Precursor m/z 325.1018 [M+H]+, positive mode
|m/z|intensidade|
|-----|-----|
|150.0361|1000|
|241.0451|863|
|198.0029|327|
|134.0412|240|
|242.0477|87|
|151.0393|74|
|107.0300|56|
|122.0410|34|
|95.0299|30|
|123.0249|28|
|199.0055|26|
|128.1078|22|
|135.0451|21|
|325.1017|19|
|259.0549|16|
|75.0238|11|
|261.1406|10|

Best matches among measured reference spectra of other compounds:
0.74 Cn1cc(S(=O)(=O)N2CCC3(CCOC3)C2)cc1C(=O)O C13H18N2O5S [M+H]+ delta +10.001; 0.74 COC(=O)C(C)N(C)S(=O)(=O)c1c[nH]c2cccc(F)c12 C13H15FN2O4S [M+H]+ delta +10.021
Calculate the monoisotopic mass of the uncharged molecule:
324.0944
What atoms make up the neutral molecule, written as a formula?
C15H17FN2O3S
Molecular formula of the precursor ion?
C15H18FN2O3S+
Top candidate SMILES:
O=S(=O)(c1c[nH]c2cccc(F)c12)N1CCOCC12CCC2
Which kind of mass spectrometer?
Bruker timsTOF Pro 2
CE:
stepped 20/40/60 eV
Collision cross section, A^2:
164.2
